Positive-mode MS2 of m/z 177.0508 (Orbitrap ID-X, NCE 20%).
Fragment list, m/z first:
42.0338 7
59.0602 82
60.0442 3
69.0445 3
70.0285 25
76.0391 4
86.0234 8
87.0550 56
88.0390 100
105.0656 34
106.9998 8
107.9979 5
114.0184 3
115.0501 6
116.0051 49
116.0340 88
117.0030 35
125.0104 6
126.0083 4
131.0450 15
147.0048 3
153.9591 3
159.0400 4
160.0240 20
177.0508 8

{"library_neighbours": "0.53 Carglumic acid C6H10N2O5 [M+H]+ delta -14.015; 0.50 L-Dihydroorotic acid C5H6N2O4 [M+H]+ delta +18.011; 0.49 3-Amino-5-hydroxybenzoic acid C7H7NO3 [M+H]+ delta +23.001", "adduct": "[M+H]+", "neutral_mass": "176.0433", "candidate_formulas": "C5H8N2O5 (+1.1 ppm), C11H6F2 (-1.3 ppm), C6H12N2S2 (-3.8 ppm), C8H13ClS (+5.0 ppm)", "formula": "C5H8N2O5", "fragments": "160.0240 C5H6NO5+, 131.0450 C4H7N2O3+, 116.0340 C4H6NO3+, 105.0656 C3H9N2O2+, 88.0390 C3H6NO2+, 87.0550 C3H7N2O+, 70.0285 C3H4NO+, 59.0602 C2H7N2+", "neutral_losses": "H3N (ammonia) to 160.0240; CH2O2 (formic acid (or H2O + CO)) to 131.0450", "rdbe": "3", "class": "Carboxylic acids and derivatives / Amino acids, peptides, and analogues", "np_class": "Amino acids and Peptides / Small peptides / Aminoacids", "smiles": "NC(CNC(=O)C(=O)O)C(=O)O", "name": "Dencichin"}
